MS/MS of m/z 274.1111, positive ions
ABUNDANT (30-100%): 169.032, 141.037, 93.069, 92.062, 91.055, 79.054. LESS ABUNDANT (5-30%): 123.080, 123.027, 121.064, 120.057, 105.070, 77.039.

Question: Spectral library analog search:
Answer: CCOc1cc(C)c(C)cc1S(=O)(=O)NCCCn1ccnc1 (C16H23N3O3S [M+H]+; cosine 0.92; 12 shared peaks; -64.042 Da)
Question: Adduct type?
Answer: [M+H]+
Question: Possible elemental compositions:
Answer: C12H19NO4S (+1.3 ppm), C13H12FN5O (+4.5 ppm), C8H18F2N3O3P (-5.7 ppm), C9H18ClF2N3O2 (-6.4 ppm); 23 CHNOPSFCl formulas within 10 ppm
Question: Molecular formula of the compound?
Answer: C12H19NO4S
Question: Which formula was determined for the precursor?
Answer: C12H20NO4S+
Question: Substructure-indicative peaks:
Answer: 77.039 = phenyl
Question: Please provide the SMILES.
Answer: CCOc1cc(C)c(C)cc1S(=O)(=O)NCCO
Question: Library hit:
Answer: 2-ethoxy-N-(2-hydroxyethyl)-4,5-dimethylbenzene-1-sulfonamide
Question: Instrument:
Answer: Bruker timsTOF Pro 2
Question: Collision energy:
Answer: 40 eV
Question: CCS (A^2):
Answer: 160.0
